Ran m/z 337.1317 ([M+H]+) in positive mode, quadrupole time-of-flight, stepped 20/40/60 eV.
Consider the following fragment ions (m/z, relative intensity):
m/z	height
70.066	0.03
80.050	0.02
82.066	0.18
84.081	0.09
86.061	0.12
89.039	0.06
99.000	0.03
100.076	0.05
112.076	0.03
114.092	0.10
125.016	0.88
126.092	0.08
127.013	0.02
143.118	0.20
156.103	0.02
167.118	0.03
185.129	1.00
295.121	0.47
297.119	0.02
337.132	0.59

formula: C17H21ClN2O3
name: 1-{4-acetyl-octahydro-2H-pyrido[4,3-b][1,4]oxazin-6-yl}-2-(2-chlorophenyl)ethan-1-one
smiles: CC(=O)N1CCOC2CCN(C(=O)Cc3ccccc3Cl)CC21
